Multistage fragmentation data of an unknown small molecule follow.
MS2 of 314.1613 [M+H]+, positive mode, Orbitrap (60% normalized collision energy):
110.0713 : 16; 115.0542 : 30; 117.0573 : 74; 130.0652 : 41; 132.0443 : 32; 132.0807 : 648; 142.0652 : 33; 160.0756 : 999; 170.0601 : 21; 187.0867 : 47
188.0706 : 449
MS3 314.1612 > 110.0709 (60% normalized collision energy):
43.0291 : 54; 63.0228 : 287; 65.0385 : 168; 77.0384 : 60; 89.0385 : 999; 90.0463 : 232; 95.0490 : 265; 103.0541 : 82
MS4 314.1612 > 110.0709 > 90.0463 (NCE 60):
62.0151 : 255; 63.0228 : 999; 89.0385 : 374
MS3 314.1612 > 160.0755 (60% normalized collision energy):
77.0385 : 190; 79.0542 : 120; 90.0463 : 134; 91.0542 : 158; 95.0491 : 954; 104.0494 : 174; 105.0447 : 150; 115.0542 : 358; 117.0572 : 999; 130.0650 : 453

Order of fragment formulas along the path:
C16H20N5O2+ -(C11H12N2O2)-> C5H8N3+
C16H20N5O2+ -(C6H10N4O)-> C10H10NO+
Identify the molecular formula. C16H19N5O2. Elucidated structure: CC(NC(=O)c1ccccc1N1CCCC1=O)c1nncn1C.
